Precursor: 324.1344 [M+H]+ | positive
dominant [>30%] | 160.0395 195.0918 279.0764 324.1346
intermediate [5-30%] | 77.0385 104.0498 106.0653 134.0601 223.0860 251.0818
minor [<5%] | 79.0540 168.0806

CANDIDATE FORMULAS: C18H17N3O3 (+0.4 ppm), C13H20F3N3OS (-2.5 ppm), C12H19F2N3O5 (-6.7 ppm); 43 CHNOPSFCl formulas within 10 ppm
FORMULA: C18H17N3O3
SMILES: CCNC(=O)c1cccc(NC(=O)c2cc3nc(C)ccc3o2)c1
NAME: N-[3-(ethylcarbamoyl)phenyl]-5-methylfuro[3,2-b]pyridine-2-carboxamide
INSTRUMENT: Bruker timsTOF Pro 2
COLLISION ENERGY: stepped 20/40/60 eV
CCS: 185.7
